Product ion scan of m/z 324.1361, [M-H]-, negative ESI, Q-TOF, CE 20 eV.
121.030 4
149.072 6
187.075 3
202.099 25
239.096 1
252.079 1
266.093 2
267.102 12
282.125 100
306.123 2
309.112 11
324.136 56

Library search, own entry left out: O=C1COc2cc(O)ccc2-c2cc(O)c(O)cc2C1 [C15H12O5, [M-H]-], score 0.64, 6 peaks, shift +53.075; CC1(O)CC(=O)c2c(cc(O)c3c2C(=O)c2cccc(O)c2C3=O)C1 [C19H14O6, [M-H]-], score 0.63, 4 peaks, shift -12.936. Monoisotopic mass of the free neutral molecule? 325.1426. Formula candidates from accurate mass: C11H19N9OS (+0.2 ppm), C18H19N3O3 (+2.3 ppm), C16H21F2N3S (+2.9 ppm); 38 CHNOPSFCl formulas within 10 ppm. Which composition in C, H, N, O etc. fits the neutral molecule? C18H19N3O3. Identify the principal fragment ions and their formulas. 309.112 C17H15N3O3-, 282.125 C16H16N3O2-, 202.099 C11H12N3O-, 121.030 C7H5O2-. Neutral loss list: CH3 (a methyl radical) to 309.112. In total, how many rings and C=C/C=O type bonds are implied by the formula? 11. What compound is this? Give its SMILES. COc1ccc(-c2cc(N(C)C(=O)c3cc(C)oc3C)n[nH]2)cc1.
